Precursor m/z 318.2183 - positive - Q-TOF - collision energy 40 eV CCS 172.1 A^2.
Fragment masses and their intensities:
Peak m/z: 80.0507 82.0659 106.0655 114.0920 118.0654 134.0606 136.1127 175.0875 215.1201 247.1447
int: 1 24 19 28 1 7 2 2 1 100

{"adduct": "[M+H]+", "neutral_mass": "317.2103", "precursor_ion": "C18H28N3O2+", "fragments": "247.1447 C14H19N2O2+, 134.0606 C8H8NO+, 114.0920 C6H12NO+, 106.0655 C7H8N+, 82.0659 C5H8N+", "neutral_losses": "C4H9N (pyrrolidine) to 247.1447", "formula": "C18H27N3O2", "groups": "amide; methoxy; tertiary amine; pyridine; pyrrolidine", "smiles": "COC1CC(CN2CCCC2)N(C(=O)CCc2ccncc2)C1"}
